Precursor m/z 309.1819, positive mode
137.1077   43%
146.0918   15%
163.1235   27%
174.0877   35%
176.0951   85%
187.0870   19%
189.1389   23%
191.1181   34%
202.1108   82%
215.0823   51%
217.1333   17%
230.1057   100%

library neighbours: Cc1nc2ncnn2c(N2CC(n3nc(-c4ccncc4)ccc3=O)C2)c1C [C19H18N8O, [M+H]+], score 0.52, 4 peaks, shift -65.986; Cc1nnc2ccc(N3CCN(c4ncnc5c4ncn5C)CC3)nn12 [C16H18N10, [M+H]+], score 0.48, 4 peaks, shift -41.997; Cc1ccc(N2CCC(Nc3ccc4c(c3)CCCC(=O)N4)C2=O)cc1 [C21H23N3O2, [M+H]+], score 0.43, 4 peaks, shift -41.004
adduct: [M+H]+
formula: C16H24N2O4
fragments: 230.1057 C13H14N2O2+; 215.0823 C12H11N2O2+; 202.1108 C12H14N2O+; 191.1181 C11H15N2O+; 187.0870 C11H11N2O+; 176.0951 C10H12N2O+; 163.1235 C10H15N2+; 137.1077 C8H13N2+
rdbe: 6
smiles: COC(C)C(=O)Nc1cc(C)c(NC(=O)C(C)OC)cc1C
instrument: Bruker timsTOF Pro 2
collision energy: 40 eV
ccs: 181.1
